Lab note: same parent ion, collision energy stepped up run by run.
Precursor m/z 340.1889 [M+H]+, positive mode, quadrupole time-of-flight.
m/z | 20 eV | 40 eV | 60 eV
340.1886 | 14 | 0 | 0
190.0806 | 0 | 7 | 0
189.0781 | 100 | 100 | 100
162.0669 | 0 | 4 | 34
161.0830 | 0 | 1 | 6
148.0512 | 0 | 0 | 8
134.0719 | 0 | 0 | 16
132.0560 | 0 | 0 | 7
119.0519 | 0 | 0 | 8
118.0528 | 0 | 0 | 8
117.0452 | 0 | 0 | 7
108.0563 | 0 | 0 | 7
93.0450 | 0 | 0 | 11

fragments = 189.0781 C9H9N4O+; 162.0669 C8H8N3O+; 134.0719 C7H8N3+; 93.0450 C5H5N2+
formula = C17H21N7O
smiles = Cc1nn(C)c(-n2cccn2)c1C(=O)N1CCC(c2ccn[nH]2)CC1
name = 2',5'-dimethyl-4'-[4-(1H-pyrazol-5-yl)piperidine-1-carbonyl]-2'H-1,3'-bipyrazole
